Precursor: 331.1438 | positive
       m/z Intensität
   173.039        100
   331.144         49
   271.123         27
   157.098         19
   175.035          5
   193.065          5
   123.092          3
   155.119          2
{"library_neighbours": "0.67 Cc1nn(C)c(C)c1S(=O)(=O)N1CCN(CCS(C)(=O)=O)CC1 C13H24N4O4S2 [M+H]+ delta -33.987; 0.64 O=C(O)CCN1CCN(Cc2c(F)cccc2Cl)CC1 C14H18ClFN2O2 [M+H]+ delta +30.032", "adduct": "[M+H]+", "candidate_formulas": "C13H28ClFN2S2 (-0.4 ppm), C13H19F5N2O2 (-0.4 ppm), C13H22N4O4S (+1.1 ppm); 59 CHNOPSFCl formulas within 10 ppm", "formula": "C13H22N4O4S", "smiles": "S(=O)(=O)(c1c(C)nn(C)c1C)N1CCN(C(=O)COC)CC1", "instrument": "Bruker timsTOF Pro 2", "collision_energy": "20 eV", "ccs": "171.4"}
